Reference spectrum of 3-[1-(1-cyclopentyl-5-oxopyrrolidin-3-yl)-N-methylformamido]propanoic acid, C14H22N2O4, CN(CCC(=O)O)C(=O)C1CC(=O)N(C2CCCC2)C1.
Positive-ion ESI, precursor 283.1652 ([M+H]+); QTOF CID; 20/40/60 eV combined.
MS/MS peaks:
84.0453;6%, 86.0611;2%, 98.0610;3%, 98.0972;98%, 104.0709;7%, 114.0559;3%,
126.0556;17%, 155.0825;26%, 158.0824;8%, 186.0768;100%, 197.0926;43%, 198.1116;2%,
211.1446;4%, 215.1028;34%, 223.1452;4%, 265.1538;7%, 283.1658;69%
